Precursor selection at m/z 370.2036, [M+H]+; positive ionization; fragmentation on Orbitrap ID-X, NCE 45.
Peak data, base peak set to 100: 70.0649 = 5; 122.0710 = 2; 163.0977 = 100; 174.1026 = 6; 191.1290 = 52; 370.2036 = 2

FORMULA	C20H24FN5O
SMILES	Cc1nc(C(=O)N2CCCc3cc(F)ccc32)nc(N2CCC(N)C2)c1C
